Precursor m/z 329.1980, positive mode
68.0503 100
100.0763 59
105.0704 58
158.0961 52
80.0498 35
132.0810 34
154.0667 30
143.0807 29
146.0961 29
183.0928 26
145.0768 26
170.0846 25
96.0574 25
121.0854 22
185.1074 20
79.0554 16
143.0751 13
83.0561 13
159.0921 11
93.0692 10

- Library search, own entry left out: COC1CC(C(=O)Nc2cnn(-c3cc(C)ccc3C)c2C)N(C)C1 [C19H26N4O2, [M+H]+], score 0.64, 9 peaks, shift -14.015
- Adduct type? [M+H]+
- What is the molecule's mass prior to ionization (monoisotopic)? 328.1899
- Candidate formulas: C11H24N10S (+0.3 ppm), C18H24N4O2 (+2.4 ppm), C14H30ClFN2O3 (-6.6 ppm), C12H29ClN4O4 (+9.1 ppm), C11H29N4O5P (+9.6 ppm); 30 CHNOPSFCl formulas within 10 ppm
- Which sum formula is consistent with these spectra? C18H24N4O2
- Structure, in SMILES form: COC1CNC(C(=O)Nc2cnn(-c3cc(C)ccc3C)c2C)C1
- Name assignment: (2R,4R)-N-[1-(2,5-dimethylphenyl)-5-methyl-1H-pyrazol-4-yl]-4-methoxypyrrolidine-2-carboxamide
- Which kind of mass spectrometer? Bruker timsTOF Pro 2
- Collision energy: 60 eV
- Collision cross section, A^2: 191.0
